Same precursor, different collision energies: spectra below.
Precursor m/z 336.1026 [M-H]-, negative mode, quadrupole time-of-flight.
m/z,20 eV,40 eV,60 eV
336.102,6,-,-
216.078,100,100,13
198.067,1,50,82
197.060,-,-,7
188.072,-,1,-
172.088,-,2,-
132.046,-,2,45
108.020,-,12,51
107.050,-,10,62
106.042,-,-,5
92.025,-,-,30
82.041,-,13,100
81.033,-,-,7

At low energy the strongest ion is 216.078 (C11H10N3O2-), but at high energy 82.041 (C3H4N3-) outgrows it.
Fragment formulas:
216.078 C11H10N3O2-, 198.067 C11H8N3O-, 132.046 C8H6NO-, 108.020 C4H2N3O-, 107.050 C7H7O-, 92.025 C4H2N3-, 82.041 C3H4N3-
Give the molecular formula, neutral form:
C15H19N3O4S
Give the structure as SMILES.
CCS(=O)(=O)CCn1ccc(NC(=O)c2ccc(C)cc2O)n1
